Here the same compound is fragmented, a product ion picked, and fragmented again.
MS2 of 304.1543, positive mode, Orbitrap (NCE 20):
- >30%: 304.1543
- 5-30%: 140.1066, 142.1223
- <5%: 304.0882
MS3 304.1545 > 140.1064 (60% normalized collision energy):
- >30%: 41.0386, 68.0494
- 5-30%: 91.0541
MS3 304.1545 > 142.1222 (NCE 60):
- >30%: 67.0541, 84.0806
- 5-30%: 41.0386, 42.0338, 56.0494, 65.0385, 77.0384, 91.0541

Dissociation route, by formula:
C17H22NO4+ -(C9H8O3)-> C8H14NO+
C17H22NO4+ -(C9H6O3)-> C8H16NO+
1. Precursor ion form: [M+H]+
2. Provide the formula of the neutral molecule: C17H21NO4
3. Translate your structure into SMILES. COC1CC2CCC(C1)N2C(=O)Cc1ccc2c(c1)OCO2
